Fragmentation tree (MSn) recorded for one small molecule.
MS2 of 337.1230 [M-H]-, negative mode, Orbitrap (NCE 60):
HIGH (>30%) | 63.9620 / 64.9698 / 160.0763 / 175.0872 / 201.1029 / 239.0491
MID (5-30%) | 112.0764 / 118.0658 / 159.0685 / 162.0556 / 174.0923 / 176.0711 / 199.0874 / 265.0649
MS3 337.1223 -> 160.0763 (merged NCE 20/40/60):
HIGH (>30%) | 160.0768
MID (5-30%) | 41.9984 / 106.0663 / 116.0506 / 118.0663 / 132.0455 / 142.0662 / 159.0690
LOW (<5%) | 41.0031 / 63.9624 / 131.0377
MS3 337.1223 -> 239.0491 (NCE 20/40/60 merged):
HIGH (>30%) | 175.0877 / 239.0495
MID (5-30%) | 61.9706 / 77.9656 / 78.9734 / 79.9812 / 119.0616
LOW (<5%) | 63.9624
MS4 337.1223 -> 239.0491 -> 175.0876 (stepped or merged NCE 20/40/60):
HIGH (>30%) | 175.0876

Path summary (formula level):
C16H21N2O4S- -(C6H11NO3S)-> C10H10NO-
C16H21N2O4S- -(C6H10O)-> C10H11N2O3S-
What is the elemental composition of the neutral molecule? C16H22N2O4S. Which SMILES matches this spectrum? C1CC(O)CCC1NS(=O)(=O)c1ccc2c(c1)CCCC(=O)N2.
